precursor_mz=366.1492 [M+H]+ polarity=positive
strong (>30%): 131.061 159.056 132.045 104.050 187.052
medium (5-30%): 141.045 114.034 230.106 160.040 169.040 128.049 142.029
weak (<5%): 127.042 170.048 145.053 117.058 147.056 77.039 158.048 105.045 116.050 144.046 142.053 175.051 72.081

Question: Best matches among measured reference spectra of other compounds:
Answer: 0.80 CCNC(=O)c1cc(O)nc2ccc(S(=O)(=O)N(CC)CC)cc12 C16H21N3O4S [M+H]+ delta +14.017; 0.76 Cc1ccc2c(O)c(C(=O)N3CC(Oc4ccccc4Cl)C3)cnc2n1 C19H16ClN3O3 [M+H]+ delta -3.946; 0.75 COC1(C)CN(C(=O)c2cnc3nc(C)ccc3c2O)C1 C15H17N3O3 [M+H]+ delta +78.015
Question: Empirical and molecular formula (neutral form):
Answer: C17H23N3O4S
Question: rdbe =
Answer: 8
Question: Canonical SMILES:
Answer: CCN(CC)S(=O)(=O)c1ccc2nc(O)cc(C(=O)NC(C)C)c2c1
Question: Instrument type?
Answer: Bruker timsTOF Pro 2
Question: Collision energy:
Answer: 60 eV
Question: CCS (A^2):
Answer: 188.3
